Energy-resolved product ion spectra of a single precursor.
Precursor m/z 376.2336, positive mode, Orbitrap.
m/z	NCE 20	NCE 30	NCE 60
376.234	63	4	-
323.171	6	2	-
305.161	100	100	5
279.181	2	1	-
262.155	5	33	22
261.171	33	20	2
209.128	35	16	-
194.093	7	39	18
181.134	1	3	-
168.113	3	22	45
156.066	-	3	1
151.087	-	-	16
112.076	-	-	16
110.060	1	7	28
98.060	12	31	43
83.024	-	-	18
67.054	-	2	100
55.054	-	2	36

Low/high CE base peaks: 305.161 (C15H21N4O3+) / 67.054 (C5H7+).
adduct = [M+H]+
fragments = 305.161 C15H21N4O3+; 262.155 C14H20N3O2+; 261.171 C14H21N4O+; 209.128 C11H17N2O2+; 194.093 C9H12N3O2+; 168.113 C8H14N3O+; 151.087 C8H11N2O+; 112.076 C6H10NO+
formula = C19H29N5O3
smiles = Cc1noc(C2CCN(C(=O)C3CCN(C(=O)N4CCCC4)CC3)CC2)n1
